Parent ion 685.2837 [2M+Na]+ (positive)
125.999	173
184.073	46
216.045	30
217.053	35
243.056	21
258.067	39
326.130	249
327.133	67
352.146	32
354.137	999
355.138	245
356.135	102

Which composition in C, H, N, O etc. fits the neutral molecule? C16H21N5OS. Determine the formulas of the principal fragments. 354.137 C16H21N5NaOS+; 216.045 C10H11NNaOS+; 184.073 C10H11NNaO+; 125.999 C3H5NNaOS+. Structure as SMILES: CNC(=O)C(Cc1ccccc1)Sc1nnnn1C1CCCC1. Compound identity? 2-[(1-cyclopentyl-1H-1,2,3,4-tetrazol-5-yl)sulfanyl]-N-methyl-3-phenylpropanamide. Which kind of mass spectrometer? Bruker timsTOF Pro 2. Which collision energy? 40 eV. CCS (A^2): 260.0.
